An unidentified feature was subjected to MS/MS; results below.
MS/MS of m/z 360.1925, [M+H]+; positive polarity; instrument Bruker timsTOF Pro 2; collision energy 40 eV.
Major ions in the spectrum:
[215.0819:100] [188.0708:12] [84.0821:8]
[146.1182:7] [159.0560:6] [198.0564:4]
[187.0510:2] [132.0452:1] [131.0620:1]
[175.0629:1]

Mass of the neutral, [M+H]+ basis: 360.1925 - 1.0073 = 359.1852 Da
48 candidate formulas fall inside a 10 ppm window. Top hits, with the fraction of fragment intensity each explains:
C19H25N3O4 +2.0 ppm, 100%
C11H29N5O6S +3.8 ppm, 92%
C14H26ClN7O2 +4.4 ppm, 90%
C13H26N7O3P +4.9 ppm, 91%
C17H22FN7O -4.9 ppm, 100%
Result: C19H25N3O4 (+2.0 ppm, RDBE 9). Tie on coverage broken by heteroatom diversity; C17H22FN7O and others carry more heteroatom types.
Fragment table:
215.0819 C12H11N2O2+, loss of C7H15NO2
198.0564 C12H8NO2+, loss of C7H18N2O2
159.0560 C9H7N2O+, loss of C10H19NO3
146.1182 C7H16NO2+, loss of C12H10N2O2
84.0821 C5H10N+, loss of C14H16N2O4; tetrahydropyridinium (piperidine type)
Portions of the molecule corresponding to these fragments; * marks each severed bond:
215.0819 *Cc1c[nH]nc1-c1ccc2c(c1)OCCO2
146.1182 *N1CCCC(OCCO)C1
84.0821 *C1CCCN(*)C1
The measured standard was 2-[(1-{[3-(2,3-dihydro-1,4-benzodioxin-6-yl)-1H-pyrazol-4-yl]methyl}piperidin-3-yl)oxy]ethan-1-ol (C19H25N3O4), SMILES C(c1c[nH]nc1-c1ccc2c(c1)OCCO2)N1CCCC(OCCO)C1.
Because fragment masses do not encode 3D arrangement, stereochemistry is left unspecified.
